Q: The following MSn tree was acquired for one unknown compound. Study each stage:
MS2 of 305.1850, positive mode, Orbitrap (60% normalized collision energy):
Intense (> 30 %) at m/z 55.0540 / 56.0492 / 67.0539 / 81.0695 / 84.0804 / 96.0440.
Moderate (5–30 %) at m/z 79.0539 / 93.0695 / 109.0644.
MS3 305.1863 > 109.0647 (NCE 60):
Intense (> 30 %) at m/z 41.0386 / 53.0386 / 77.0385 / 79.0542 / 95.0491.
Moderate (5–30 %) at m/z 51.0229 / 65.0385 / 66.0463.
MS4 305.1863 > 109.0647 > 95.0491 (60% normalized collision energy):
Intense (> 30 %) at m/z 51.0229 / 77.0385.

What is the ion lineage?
C17H25N2O3+ -(C10H16N2O2)-> C7H9O+ -(CH2)-> C6H7O+
What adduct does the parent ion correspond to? [M+H]+. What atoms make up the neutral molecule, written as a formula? C17H24N2O3. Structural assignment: CC(O)(CC(=O)N1CCC(Oc2ccccn2)CC1)C1CC1.
